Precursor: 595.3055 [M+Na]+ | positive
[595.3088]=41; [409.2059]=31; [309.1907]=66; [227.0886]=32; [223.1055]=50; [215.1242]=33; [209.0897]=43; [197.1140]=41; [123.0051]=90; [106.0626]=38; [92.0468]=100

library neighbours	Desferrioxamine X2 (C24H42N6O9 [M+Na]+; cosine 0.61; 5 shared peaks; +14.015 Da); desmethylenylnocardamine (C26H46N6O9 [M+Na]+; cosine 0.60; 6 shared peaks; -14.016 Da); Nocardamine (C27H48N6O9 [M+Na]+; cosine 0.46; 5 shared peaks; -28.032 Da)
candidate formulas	C26H42F6N4O3 (+0.3 ppm), C27H41FN10OS (-1.2 ppm), C25H44N6O9 (-1.2 ppm), C27H49F4N2O2PS (-4.5 ppm); 143 CHNOPSFCl formulas within 5 ppm
formula	C25H44N6O9
np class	Amino acids and Peptides; Oligopeptides
smiles	O=C1CCC(=O)N(O)CCCCCNC(=O)CCC(=O)N(O)CCCCNC(=O)CCC(=O)N(O)CCCCN1
name	Desferrioxamine X1
instrument	Orbitrap ID-X
collision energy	45% (normalized)
